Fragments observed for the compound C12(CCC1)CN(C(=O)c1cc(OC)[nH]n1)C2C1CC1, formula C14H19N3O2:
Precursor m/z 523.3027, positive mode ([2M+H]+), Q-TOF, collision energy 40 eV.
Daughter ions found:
79.0553 (Intensität 57) [C6H7+]
93.0696 (Intensität 71) [C7H9+]
121.1019 (Intensität 521) [C9H13+]
125.0352 (Intensität 999) [C5H5N2O2+]
142.0600 (Intensität 373) [C5H8N3O2+]
142.0637 (Intensität 118)
154.0614 (Intensität 204) [C6H8N3O2+]
164.0811 (Intensität 252) [C8H10N3O+]
168.0796 (Intensität 215)
174.0923 (Intensität 52)
Collision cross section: 231.6
